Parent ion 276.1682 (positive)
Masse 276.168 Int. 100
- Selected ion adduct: [M+Na]+
- Molecular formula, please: C13H23N3O2
- Ion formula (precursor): C13H23N3NaO2+
- Instrument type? Orbitrap ID-X
- Energy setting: NCE 20%
